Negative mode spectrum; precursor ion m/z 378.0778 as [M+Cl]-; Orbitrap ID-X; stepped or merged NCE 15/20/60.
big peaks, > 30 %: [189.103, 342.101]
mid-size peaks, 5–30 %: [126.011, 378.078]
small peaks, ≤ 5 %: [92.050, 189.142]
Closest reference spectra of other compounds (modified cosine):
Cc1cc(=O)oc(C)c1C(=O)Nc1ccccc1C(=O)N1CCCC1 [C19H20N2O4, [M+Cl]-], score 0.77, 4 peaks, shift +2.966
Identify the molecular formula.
C18H18ClN3O2
Write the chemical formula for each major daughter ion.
342.101 C18H17ClN3O2-, 189.103 C11H13N2O-, 126.011 C6H5ClN-
Propose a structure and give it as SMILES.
O=C(Nc1ccc(C(=O)N2CCCC2)cc1)Nc1cccc(Cl)c1
